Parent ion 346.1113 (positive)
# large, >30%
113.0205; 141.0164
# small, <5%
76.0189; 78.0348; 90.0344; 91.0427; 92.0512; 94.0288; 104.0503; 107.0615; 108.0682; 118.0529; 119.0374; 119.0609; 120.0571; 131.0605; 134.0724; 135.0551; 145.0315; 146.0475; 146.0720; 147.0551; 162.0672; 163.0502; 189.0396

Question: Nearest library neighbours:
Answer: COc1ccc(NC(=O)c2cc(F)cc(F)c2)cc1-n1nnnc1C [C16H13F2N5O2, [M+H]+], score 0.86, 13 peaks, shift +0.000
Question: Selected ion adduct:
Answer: [M+H]+
Question: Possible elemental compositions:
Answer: C16H13F2N5O2 (+0.8 ppm), C13H17ClF5N3 (+2.6 ppm), C9H18F2N5O5P (+7.7 ppm); 76 CHNOPSFCl formulas within 10 ppm
Question: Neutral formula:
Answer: C16H13F2N5O2
Question: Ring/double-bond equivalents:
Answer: 12
Question: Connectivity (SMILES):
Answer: COc1ccc(NC(=O)c2c(F)cccc2F)cc1-n1nnnc1C
Question: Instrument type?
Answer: Bruker timsTOF Pro 2
Question: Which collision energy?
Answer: 60 eV
Question: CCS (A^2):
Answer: 259.3
